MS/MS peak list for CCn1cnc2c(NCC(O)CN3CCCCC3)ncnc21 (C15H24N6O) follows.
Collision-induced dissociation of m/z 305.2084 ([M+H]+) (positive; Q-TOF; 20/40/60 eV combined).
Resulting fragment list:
(98.0968,27) [C6H12N+] (119.0356,9) [C5H3N4+] (121.0512,6) [C5H5N4+] (124.1126,20) [C8H14N+] (142.1228,10) [C8H16NO+] (148.0627,35) [C6H6N5+] (174.0776,13) [C8H8N5+] (176.0935,36) [C8H10N5+] (202.1091,19) [C10H12N5+] (220.1197,100) [C10H14N5O+] (287.1986,15) [C15H23N6+] (305.2088,98) [C15H25N6O+]
CCS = 173.6
